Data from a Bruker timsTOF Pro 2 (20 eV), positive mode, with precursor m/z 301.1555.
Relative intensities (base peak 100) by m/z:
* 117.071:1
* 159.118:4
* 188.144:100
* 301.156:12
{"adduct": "[M+H]+", "formula": "C17H20N2O3", "smiles": "CC1(C)CC(c2ccccc2)CN1Cc1nc(C(=O)O)co1"}
